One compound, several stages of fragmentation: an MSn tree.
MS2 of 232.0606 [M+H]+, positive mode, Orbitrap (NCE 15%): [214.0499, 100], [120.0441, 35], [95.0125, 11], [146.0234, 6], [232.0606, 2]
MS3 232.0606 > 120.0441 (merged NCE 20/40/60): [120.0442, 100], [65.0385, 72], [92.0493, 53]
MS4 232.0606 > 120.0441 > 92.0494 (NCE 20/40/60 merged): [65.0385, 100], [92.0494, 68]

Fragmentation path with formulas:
C12H10NO4+ -(C5H4O3)-> C7H6NO+ -(CO)-> C6H6N+
1. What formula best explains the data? C12H9NO4
2. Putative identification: 2-(furan-2-amido)benzoic acid
3. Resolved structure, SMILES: O=C(Nc1ccccc1C(=O)O)c1ccco1
